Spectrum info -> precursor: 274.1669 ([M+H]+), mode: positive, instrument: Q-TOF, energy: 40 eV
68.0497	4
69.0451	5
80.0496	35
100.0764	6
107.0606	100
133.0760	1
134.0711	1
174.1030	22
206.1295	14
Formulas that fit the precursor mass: C11H20FN5O2 (-1.8 ppm), C14H19N5O (+2.4 ppm), C8H21F2N5O3 (-5.9 ppm), C9H19F4N5 (+7.2 ppm), C13H23NO5 (+7.3 ppm); 10 CHNOPSFCl formulas within 10 ppm
Neutral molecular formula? C14H19N5O
Propose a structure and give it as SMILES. COC1CC(c2ncc[nH]2)N(Cc2cnc(C)nc2)C1
So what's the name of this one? 5-{[(4R)-2-(1H-imidazol-2-yl)-4-methoxypyrrolidin-1-yl]methyl}-2-methylpyrimidine
